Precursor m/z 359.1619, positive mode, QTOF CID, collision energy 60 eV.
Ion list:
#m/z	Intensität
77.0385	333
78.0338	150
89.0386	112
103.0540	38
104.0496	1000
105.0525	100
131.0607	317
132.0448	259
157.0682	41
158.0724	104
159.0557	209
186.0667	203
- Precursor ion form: [M+H]+
- State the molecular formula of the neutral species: C20H18N6O
- Which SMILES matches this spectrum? Cc1c[nH]c(-c2ccccc2NC(=O)c2ccc(-n3cncn3)c(C)c2)n1
